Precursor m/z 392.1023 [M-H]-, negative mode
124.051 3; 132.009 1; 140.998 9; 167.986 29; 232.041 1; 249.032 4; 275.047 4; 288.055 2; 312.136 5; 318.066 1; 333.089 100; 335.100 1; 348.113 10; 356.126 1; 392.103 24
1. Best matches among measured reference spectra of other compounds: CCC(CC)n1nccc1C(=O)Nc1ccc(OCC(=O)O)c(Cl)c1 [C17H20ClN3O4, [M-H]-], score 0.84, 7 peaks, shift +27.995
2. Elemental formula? C18H20ClN3O5
3. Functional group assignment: carboxylic acid; amide; benzene ring; pyrazole; aryl chloride
4. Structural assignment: C1COCCC1n1nc(C)cc1C(=O)Nc1ccc(OCC(=O)O)c(Cl)c1
5. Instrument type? Bruker timsTOF Pro 2
6. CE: stepped 20/40/60 eV
7. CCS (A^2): 199.5
